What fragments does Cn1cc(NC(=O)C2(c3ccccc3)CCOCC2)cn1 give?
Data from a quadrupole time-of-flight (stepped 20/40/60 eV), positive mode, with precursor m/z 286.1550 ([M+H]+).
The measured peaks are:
91.056 28
103.055 13
105.071 12
117.071 12
131.086 24
143.087 12
161.097 39
286.155 100
